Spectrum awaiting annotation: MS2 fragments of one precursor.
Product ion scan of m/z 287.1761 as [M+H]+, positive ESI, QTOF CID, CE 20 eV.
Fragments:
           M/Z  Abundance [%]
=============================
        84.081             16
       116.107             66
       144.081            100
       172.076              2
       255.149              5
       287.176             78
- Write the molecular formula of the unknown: C17H22N2O2
- Anyone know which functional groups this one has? amide; methoxy; benzene ring; indole; piperidine
- Give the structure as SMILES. COC1CCCN(C(=O)Cc2cn(C)c3ccccc23)C1
